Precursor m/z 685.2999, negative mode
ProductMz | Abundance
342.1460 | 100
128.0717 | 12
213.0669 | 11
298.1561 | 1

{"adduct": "[2M-H]-", "formula": "C18H21N3O4", "fragments": "342.1460 C18H20N3O4-, 213.0669 C12H9N2O2-, 128.0717 C6H10NO2-", "smiles": "CN(CC(=O)N1CCC(C(=O)O)CC1)C(=O)c1cccc(CC#N)c1", "instrument": "Bruker timsTOF Pro 2", "collision_energy": "20/40/60 eV combined", "ccs": "258.2"}
